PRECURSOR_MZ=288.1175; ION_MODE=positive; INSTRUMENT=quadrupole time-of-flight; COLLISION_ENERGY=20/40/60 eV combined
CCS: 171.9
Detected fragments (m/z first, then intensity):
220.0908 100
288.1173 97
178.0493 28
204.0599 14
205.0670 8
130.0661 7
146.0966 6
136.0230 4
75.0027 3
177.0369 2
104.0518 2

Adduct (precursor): [M+H]+
Determine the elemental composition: C15H17N3OS
Detected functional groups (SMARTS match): amide, benzene ring
Resolved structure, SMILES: CC(C)c1ccc(-c2nnc(NC(=O)C3CC3)s2)cc1
Which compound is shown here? N-{5-[4-(propan-2-yl)phenyl]-1,3,4-thiadiazol-2-yl}cyclopropanecarboxamide
